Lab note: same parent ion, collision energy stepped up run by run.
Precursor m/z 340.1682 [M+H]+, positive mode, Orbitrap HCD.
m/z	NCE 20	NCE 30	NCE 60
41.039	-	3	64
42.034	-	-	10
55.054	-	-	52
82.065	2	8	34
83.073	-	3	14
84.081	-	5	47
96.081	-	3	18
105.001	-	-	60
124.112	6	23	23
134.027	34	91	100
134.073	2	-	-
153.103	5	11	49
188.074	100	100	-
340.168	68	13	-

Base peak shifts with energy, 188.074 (C8H14NO2S+) first, then 134.027 (C4H8NO2S+) at the top of the ramp.
Determine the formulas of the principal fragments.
188.074 C8H14NO2S+, 153.103 C8H13N2O+, 134.027 C4H8NO2S+, 105.001 C3H5O2S+, 84.081 C5H10N+, 83.073 C5H9N+, 82.065 C5H8N+, 55.054 C4H7+
Which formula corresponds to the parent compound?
C16H25N3O3S
Predicted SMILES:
CC(C)(C)c1ccc(OCC2CCN(S(=O)(=O)C3CC3)C2)nn1
